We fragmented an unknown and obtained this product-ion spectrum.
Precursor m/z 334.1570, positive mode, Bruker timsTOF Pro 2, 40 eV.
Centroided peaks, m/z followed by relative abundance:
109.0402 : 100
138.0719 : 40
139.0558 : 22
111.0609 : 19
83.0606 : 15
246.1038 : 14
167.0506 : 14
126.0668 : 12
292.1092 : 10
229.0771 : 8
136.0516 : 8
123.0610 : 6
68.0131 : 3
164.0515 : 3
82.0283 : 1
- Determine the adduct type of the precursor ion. [M+H]+
- Molecular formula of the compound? C17H20FN3O3
- What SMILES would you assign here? Cc1cc(C(NC(=O)c2cn(C(C)C)nc2C)C(=O)O)ccc1F
